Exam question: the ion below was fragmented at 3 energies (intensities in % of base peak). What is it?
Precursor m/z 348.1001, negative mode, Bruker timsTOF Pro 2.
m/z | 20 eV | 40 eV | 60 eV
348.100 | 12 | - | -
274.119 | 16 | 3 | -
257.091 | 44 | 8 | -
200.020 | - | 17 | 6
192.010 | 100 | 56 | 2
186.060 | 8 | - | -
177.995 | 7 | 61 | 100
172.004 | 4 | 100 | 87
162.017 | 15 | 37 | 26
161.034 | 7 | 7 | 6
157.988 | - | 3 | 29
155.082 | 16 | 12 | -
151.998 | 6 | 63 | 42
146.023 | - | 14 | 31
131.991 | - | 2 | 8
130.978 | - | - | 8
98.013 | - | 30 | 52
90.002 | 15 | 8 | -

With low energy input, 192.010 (C7H5F3NS-) is the prominent product ion; with high energy input, 177.995 (C6H3F3NS-) is.
What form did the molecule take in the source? [M-H]-. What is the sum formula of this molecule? C14H18F3N3O2S. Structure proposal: c1cc(C(F)(F)F)cnc1SCC(=O)NC(C(N)=O)C(C)(C)C. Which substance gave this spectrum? 3,3-dimethyl-2-(2-{[5-(trifluoromethyl)pyridin-2-yl]sulfanyl}acetamido)butanamide.
